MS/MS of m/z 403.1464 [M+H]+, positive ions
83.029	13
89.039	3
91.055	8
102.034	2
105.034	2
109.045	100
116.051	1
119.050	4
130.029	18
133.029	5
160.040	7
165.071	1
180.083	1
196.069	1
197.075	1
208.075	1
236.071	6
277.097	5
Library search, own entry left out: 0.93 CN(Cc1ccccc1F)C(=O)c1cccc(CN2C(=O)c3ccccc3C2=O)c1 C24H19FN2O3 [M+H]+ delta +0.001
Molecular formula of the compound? C24H19FN2O3
Substructure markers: 109.045 = fluorobenzyl, 105.034 = benzoyl, 91.055 = benzyl/tropylium
Functional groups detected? amide; imide; benzene ring; aryl fluoride
Deduced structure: CN(Cc1cccc(F)c1)C(=O)c1cccc(CN2C(=O)c3ccccc3C2=O)c1
Instrument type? Bruker timsTOF Pro 2
Energy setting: 60 eV
CCS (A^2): 195.7
